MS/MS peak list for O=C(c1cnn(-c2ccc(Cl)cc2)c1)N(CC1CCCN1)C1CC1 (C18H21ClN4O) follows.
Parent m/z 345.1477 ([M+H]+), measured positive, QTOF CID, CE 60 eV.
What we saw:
205.017 1.00 C10H6ClN2O+ / 142.053 0.27 C9H6N2+ / 150.011 0.27 / 138.011 0.15 / 111.000 0.14 C6H4Cl+ / 177.022 0.13 C9H6ClN2+ / 178.006 0.11 / 170.048 0.09.
CCS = 189.9
